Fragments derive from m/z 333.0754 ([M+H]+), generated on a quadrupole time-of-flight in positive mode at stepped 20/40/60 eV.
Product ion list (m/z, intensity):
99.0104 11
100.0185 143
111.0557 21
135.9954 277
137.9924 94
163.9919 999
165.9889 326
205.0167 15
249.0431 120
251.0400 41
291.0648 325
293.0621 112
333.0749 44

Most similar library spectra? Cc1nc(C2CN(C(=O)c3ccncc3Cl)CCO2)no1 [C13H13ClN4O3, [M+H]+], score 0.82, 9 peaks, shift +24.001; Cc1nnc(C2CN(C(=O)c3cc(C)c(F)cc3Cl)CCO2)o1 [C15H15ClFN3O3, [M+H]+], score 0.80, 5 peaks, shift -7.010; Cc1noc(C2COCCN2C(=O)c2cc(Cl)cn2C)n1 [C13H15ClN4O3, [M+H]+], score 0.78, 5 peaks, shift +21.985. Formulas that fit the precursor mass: C7H15Cl2FN8O2 (+0.7 ppm), C15H13ClN4O3 (+1.5 ppm), C9H13F4N4O3P (+6.0 ppm), C11H17N4O4PS (-8.1 ppm); 98 CHNOPSFCl formulas within 10 ppm. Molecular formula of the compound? C15H13ClN4O3. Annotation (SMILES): Cc1nc(C2CN(C(=O)c3cc(C#N)ccc3Cl)CCO2)no1.
